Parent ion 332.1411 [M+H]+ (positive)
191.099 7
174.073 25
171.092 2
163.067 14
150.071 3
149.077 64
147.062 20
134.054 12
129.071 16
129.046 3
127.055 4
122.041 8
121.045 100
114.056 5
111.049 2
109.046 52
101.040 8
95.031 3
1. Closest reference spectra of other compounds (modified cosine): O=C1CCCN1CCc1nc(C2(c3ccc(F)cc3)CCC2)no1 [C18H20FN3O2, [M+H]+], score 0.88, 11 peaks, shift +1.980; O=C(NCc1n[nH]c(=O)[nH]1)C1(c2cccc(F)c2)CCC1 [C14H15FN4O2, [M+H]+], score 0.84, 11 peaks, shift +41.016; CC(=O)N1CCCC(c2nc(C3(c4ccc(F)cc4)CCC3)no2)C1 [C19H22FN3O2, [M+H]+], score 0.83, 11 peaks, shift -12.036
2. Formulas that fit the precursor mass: C12H21F4N3OS (-1.0 ppm), C11H24Cl2FN5O (-1.1 ppm), C17H18FN3O3 (+1.8 ppm), C9H25N5O4S2 (-2.9 ppm), C15H18ClN7 (+7.9 ppm); 55 CHNOPSFCl formulas within 10 ppm
3. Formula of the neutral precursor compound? C17H18FN3O3
4. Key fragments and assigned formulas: 163.067 C9H8FN2+; 149.077 C10H10F+; 147.062 C10H8F+; 121.045 C8H6F+; 109.046 C7H6F+
5. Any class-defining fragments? 109.046 = fluorobenzyl
6. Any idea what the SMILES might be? NC(=O)C1CCC(c2nc(C3(c4ccc(F)cc4)CCC3)no2)O1
7. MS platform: Bruker timsTOF Pro 2
8. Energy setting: 40 eV
9. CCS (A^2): 172.4
